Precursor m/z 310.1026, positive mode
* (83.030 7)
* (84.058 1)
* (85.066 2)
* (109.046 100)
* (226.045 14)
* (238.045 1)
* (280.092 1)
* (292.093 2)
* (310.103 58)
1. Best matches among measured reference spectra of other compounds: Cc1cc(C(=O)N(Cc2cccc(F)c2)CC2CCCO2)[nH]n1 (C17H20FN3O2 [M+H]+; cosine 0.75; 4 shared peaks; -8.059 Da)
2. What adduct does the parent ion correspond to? [M+H]+
3. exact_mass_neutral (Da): 309.0947
4. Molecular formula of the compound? C14H16FN3O2S
5. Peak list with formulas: 226.045 C9H9FN3OS+, 109.046 C7H6F+
6. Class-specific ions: 109.046 = fluorobenzyl
7. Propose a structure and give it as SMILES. O=c1[nH]nc(SCc2ccccc2F)n1CC1CCCO1
8. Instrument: Bruker timsTOF Pro 2
9. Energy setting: 20/40/60 eV combined
10. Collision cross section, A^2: 164.8
